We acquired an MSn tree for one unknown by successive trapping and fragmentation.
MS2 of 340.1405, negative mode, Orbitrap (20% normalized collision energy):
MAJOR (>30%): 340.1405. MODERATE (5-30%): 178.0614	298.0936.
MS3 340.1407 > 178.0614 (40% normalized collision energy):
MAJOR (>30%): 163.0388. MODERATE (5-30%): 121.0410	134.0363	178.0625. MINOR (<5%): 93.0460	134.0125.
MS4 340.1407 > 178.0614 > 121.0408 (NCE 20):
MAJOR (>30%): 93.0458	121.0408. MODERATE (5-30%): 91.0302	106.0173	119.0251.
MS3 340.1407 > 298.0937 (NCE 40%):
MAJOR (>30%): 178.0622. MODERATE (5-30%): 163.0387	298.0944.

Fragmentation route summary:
C17H18N5O3- -(C9H10N2O)-> C8H8N3O2- -(C2H3NO)-> C6H5N2O-
C17H18N5O3- -(C3H6)-> C14H12N5O3-
Question: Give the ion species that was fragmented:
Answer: [M-H]-
Question: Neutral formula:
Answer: C17H19N5O3
Question: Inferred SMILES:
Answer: CCCn1c(C(=O)Nc2cccnc2)cc2c(=O)n(C)c(=O)n(C)c21
